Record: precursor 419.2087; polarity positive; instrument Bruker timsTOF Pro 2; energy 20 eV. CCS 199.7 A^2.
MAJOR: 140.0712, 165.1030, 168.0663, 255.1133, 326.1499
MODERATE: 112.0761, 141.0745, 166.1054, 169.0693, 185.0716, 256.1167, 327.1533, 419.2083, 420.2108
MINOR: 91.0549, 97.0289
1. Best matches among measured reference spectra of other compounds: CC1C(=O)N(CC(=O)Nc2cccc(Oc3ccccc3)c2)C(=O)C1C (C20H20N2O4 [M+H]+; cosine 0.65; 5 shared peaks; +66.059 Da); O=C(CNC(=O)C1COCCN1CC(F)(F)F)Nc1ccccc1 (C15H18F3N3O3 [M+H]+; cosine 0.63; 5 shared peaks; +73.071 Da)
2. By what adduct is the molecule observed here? [M+H]+
3. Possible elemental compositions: C15H35ClN4O5S (-0.6 ppm), C16H28ClFN8O2 (+1.5 ppm), C24H26N4O3 (+2.2 ppm), C12H26F4N10S (+3.7 ppm), C21H30N4O3S (-5.8 ppm); 124 CHNOPSFCl formulas within 10 ppm
4. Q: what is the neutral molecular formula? C24H26N4O3
5. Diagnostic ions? 91.0549 = benzyl/tropylium
6. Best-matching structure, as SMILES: CN(CC(=O)Nc1ccccc1)C(=O)C1CCOC1c1cnn(Cc2ccccc2)c1
